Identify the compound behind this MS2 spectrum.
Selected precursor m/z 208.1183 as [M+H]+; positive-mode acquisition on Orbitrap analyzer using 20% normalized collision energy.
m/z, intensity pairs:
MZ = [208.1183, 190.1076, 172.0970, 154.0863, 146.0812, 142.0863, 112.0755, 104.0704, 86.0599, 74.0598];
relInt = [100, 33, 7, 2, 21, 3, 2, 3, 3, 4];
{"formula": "C8H17NO5", "np_class": "Alkaloids; Ornithine alkaloids", "name": "Miglitol", "smiles": "OC1CN(CCO)C(CO)C(O)C1O"}
